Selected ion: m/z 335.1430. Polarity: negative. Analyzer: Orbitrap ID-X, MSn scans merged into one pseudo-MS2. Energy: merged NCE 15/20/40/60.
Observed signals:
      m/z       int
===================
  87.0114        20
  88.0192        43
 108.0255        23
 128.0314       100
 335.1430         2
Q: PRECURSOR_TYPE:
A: [M-H]-
Q: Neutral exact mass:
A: 336.1510
Q: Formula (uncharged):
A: C15H18F2N6O
Q: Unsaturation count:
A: 9
Q: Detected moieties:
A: urea; benzene ring; pyrimidine; aryl fluoride
Q: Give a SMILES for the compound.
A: CN(C)c1ncc(NC(=O)Nc2cc(F)cc(F)c2)c(N(C)C)n1
